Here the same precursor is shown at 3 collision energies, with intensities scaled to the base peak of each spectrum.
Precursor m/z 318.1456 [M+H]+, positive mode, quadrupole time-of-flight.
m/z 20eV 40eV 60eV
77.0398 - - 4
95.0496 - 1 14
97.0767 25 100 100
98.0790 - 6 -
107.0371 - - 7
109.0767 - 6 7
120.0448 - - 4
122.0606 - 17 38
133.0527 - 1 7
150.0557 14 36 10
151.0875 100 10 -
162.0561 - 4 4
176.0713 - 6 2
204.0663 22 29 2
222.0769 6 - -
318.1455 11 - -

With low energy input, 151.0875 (C8H11N2O+) is the prominent product ion; with high energy input, 97.0767 (C5H9N2+) is.
Major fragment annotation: 204.0663 C11H10NO3+, 151.0875 C8H11N2O+, 150.0557 C8H8NO2+, 122.0606 C7H8NO+, 97.0767 C5H9N2+, 95.0496 C6H7O+. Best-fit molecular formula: C16H19N3O4. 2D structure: COc1ccc(NC(=O)CCn2nc(C)cc2C)c(C(=O)O)c1. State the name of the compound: 2-[3-(3,5-dimethyl-1H-pyrazol-1-yl)propanamido]-5-methoxybenzoic acid.
